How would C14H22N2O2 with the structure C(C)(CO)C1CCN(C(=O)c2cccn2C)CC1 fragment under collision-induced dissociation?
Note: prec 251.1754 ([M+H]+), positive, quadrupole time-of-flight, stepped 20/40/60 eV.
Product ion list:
[80.050, 10] = C5H6N+
[108.045, 100] = C6H6NO+
[109.101, 4] = C8H13+
[110.097, 4] = C7H12N+
[126.128, 4] = C8H16N+
[152.108, 4] = C9H14NO+
[170.118, 14] = C9H16NO2+
[251.176, 14] = C14H23N2O2+
CCS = 159.9
